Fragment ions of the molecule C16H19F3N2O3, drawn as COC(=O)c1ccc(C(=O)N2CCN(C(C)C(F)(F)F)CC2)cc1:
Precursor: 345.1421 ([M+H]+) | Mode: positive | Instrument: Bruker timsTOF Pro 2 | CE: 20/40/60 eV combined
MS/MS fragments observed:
<Mz>75.023 77.039 103.018 119.013 120.021 135.044 163.039 345.143</Mz>
<int>77 57 198 63 89 285 1000 231</int>
Collision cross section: 181.2
